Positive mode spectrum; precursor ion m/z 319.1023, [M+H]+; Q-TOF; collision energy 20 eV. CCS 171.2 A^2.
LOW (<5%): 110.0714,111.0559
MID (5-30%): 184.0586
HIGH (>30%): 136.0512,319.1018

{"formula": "C12H13F3N4O3", "smiles": "Cc1nccc(NC(=O)N2CC(C(=O)O)C(C(F)(F)F)C2)n1"}
